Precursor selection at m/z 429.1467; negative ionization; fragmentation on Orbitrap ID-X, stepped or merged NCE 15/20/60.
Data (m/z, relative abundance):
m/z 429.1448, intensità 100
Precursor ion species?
[M+Cl]-
Possible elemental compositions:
C16H30N2O7S (-0.2 ppm), C19H27ClN4O3 (+0.3 ppm), C17H29ClF2N4S (+0.9 ppm), C19H26F4O4 (+1.5 ppm), C17H28F6OS (+2.0 ppm); 55 CHNOPSFCl formulas within 5 ppm
Formula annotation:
C19H27ClN4O3
